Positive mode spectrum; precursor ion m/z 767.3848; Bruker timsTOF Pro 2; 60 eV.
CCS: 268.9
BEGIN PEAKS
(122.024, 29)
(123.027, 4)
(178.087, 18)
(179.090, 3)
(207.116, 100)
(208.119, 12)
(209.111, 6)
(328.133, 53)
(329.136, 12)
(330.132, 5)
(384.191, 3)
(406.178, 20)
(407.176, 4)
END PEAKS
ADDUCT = [2M+H]+
FORMULA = C18H29N3O4S
RDBE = 6
SMILES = CC(C)COc1ncccc1C(=O)N1CCCC(CN(C)S(C)(=O)=O)C1
NAME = N-methyl-N-({1-[2-(2-methylpropoxy)pyridine-3-carbonyl]piperidin-3-yl}methyl)methanesulfonamide
